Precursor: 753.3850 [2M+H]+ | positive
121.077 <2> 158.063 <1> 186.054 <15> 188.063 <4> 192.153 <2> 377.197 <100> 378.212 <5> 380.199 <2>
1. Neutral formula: C22H24N4O2
2. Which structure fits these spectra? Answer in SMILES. c1cccc2cc(CC(=O)NCC3CCN(c4ccncc4)CC3)c(=O)[nH]c12
3. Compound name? 2-(2-oxo-1,2-dihydroquinolin-3-yl)-N-{[1-(pyridin-4-yl)piperidin-4-yl]methyl}acetamide
4. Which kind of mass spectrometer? Bruker timsTOF Pro 2
5. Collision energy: 60 eV
6. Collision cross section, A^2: 255.5
